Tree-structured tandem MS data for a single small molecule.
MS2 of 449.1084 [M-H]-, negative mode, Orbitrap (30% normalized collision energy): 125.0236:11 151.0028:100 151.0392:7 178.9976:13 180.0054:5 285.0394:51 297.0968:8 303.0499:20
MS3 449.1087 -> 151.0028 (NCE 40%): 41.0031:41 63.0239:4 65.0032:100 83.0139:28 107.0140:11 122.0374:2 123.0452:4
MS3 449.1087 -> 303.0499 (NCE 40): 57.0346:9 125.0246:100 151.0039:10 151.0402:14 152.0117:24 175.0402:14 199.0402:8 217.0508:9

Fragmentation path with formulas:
C21H21O11- -(C14H18O7)-> C7H3O4-
C21H21O11- -(C6H10O4)-> C15H11O7-
Q: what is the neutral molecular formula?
C21H22O11
Class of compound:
Phenylpropanoids and polyketides > Flavonoids > Flavonoid glycosides
Suggested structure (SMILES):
C1(C)OC(OC2C(=O)c3c(O)cc(O)cc3OC2c2ccc(O)c(O)c2)C(O)C(O)C1O
It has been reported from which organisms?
Smilax glabra, Vitis vinifera, among others
